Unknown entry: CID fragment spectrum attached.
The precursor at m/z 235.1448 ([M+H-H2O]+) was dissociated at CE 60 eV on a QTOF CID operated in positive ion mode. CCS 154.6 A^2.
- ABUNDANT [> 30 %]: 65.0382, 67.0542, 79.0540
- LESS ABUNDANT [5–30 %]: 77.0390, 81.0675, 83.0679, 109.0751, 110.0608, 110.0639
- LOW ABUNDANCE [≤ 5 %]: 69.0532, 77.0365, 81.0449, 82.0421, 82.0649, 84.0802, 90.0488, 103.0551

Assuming [M+H-H2O]+, subtracting the adduct gives 235.1448 + 17.0033 = 252.1481 Da for the neutral.
Tolerance 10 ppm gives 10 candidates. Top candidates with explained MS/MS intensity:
C10H21FN2O4 -1.8 ppm, 46%
C13H20N2O3 +2.8 ppm, 91%
C7H21N6O2P +6.9 ppm, 81%
Most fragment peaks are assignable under C13H20N2O3, so it is kept (+2.8 ppm, RDBE 5).
Annotated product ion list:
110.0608 C6H8NO+, loss of C7H11NO
109.0751 C6H9N2+, loss of C7H10O2
82.0649 C5H8N+, loss of C8H11NO2
79.0540 C6H7+, loss of C7H12N2O2
77.0390 C6H5+, loss of C7H14N2O2
67.0542 C5H7+, loss of C8H12N2O2
65.0382 C5H5+, loss of C8H14N2O2
Annotated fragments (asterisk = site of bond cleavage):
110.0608 *C(=O)N1CC2CC1C2
82.0649 *N1CC2CC1C2
79.0540 *CC(*)C1CCC1
Answer: C13H20N2O3, O=C(O)C(CNC(=O)N1CC2CC1C2)C1CCC1
